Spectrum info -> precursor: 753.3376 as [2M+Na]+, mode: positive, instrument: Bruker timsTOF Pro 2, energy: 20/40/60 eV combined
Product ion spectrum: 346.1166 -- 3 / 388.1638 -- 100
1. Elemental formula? C21H23N3O3
2. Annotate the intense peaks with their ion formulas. 388.1638 C21H23N3NaO3+
3. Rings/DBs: 12
4. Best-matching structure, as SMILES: c1cc(OC(C)C)nc(C(=O)N2CCCCC2c2nc3ccccc3o2)c1
